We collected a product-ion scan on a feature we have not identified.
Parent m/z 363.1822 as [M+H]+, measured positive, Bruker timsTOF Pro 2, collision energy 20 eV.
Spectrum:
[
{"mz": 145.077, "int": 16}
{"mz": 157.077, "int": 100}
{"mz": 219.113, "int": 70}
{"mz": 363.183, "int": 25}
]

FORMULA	C21H22N4O2
SMILES	N(C)(Cc1cnn(-c2ccccc2)c1)C(=O)NCC1Cc2ccccc2O1
